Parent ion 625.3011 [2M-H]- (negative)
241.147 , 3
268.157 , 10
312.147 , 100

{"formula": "C16H19N5O2", "fragments": "312.147 C16H18N5O2-, 268.157 C15H18N5-", "smiles": "O=C(O)C1CC2CCC1CN(c1cncc(-n3cccn3)n1)C2", "instrument": "Bruker timsTOF Pro 2", "collision_energy": "stepped 20/40/60 eV", "ccs": "244.8"}
